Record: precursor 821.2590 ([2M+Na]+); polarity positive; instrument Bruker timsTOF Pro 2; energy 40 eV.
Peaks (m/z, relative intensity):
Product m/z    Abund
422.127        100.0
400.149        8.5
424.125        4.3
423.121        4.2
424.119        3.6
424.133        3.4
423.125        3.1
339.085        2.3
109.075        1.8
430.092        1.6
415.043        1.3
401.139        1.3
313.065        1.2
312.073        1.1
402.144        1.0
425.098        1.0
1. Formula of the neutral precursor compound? C19H21N5O3S
2. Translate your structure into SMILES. CC(NS(=O)(=O)c1ccc(OCc2ccccc2)cc1)c1nnnn1C1CC1
3. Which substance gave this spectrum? 4-(benzyloxy)-N-[1-(1-cyclopropyl-1H-1,2,3,4-tetrazol-5-yl)ethyl]benzene-1-sulfonamide
